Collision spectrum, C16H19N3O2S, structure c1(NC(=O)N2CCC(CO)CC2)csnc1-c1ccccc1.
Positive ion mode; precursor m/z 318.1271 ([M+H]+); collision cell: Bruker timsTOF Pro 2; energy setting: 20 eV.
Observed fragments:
318.1274 100 C16H20N3O2S+
316.1073 6
205.0252 6
203.0278 95 C10H7N2OS+
177.0472 2
142.0875 23 C7H12NO2+
116.1078 51 C6H14NO+
98.0970 3 C6H12N+
